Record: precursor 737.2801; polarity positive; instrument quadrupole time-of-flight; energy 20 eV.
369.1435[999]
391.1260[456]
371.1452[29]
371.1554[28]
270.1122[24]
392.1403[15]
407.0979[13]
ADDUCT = [2M+H]+
FORMULA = C20H20N2O5
FRAGMENTS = 369.1435 C20H21N2O5+
GROUPS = amide, imide, methoxy, benzene ring
SMILES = COc1cc(OC)cc(C(=O)Nc2ccc(CN3C(=O)CCC3=O)cc2)c1
